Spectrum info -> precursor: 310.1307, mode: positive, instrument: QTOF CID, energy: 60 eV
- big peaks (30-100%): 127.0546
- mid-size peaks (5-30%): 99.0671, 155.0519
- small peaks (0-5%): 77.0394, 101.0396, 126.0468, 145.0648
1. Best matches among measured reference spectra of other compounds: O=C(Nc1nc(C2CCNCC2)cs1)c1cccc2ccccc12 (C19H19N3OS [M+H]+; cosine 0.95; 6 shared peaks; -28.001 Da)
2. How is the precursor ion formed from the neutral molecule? [M+H]+
3. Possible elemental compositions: C13H24FNO2S2 (+0.6 ppm), C13H16FN5O3 (-1.0 ppm), C16H15N5O2 (+2.7 ppm), C8H16F5N5O2 (+3.3 ppm); 32 CHNOPSFCl formulas within 10 ppm
4. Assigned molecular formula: C16H15N5O2
5. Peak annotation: 127.0546 C10H7+; 126.0468 C10H6+; 99.0671 C3H7N4+
6. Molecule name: N-(5-methyl-1H-1,2,4-triazol-3-yl)-2-[(naphthalen-2-yl)formamido]acetamide
7. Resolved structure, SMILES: Cc1nc(NC(=O)CNC(=O)c2ccc3ccccc3c2)n[nH]1
